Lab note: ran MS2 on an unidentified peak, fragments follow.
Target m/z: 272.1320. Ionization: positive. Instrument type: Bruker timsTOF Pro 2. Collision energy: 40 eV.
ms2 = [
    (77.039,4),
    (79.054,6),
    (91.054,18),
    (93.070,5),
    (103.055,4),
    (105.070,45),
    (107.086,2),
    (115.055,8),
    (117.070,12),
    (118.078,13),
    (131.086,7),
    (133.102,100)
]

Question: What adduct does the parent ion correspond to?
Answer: [M+H]+
Question: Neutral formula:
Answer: C13H21NO3S
Question: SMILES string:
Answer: Cc1cc(C)c(C)c(S(=O)(=O)NCC(C)O)c1C
